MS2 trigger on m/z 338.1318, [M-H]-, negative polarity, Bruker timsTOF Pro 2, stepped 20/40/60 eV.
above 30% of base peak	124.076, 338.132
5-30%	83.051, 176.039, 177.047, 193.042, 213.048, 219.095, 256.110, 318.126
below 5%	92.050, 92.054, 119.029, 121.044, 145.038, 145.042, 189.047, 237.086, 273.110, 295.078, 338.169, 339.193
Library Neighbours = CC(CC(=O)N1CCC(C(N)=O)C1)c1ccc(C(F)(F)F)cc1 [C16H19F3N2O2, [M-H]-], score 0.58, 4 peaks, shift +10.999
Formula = C16H19F2N3O3
Smiles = Cc1nc(C(C)C)oc1C(=O)NCc1cccnc1OCC(F)F
Name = N-{[2-(2,2-difluoroethoxy)pyridin-3-yl]methyl}-4-methyl-2-(propan-2-yl)-1,3-oxazole-5-carboxamide
